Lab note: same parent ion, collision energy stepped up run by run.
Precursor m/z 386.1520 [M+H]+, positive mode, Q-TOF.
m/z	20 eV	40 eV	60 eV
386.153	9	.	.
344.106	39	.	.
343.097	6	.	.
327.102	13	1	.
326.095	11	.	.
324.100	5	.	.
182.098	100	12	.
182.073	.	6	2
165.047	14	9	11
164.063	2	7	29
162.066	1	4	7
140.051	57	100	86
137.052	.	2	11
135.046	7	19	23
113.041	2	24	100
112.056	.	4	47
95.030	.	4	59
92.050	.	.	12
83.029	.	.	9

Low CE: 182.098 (C10H13FNO+) most intense. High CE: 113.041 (C6H6FO+) most intense.
{"formula": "C20H20FN3O4", "smiles": "CC(C)Oc1ccc(F)cc1NCc1noc(C2COc3ccccc3O2)n1"}
